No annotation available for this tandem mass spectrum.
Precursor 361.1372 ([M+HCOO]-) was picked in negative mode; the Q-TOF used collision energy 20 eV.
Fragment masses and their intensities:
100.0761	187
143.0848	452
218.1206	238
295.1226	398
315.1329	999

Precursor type [M+HCOO]-; M(neutral) = 361.1372 - 44.9982 = 316.1390 Da.
43 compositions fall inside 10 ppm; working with C15H19F3N2O2 (-2.7 ppm; RDBE 6).
Identify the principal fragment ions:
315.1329 C15H18F3N2O2-, loss of formic acid from the adduct (CH2O2)
100.0761 C5H10NO-, loss of C11H10F3NO3
Bond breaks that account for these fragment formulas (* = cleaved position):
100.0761 *N1CC(O)(CC)C1
Everything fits CCC1(O)CN(C(=O)NC(Cc2ccccc2)C(F)(F)F)C1, a C15H19F3N2O2 molecule.
